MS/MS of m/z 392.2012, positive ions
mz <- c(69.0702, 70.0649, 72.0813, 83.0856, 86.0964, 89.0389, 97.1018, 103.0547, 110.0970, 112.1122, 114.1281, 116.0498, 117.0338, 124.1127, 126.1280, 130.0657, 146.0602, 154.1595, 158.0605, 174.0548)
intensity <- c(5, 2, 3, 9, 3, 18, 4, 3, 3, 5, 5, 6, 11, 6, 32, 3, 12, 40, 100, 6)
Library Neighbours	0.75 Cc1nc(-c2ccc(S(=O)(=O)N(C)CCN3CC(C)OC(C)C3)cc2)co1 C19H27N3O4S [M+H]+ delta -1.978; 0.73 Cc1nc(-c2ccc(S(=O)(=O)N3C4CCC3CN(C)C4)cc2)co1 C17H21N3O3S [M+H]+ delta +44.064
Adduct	[M+H]+
Candidate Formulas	C20H29N3O3S (+2.5 ppm), C19H32Cl2FN3 (-4.6 ppm), C14H32Cl2FN5O2 (+5.7 ppm), C12H28ClF2N7O3 (+7.4 ppm), C17H31ClFN5S (-8.6 ppm); 75 CHNOPSFCl formulas within 10 ppm
Formula	C20H29N3O3S
Precursor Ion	C20H30N3O3S+
Smiles	Cc1nc(-c2ccc(S(=O)(=O)NC(C)CN3CC(C)CC(C)C3)cc2)co1
Instrument	Bruker timsTOF Pro 2
Collision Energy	60 eV
Ccs	198.0
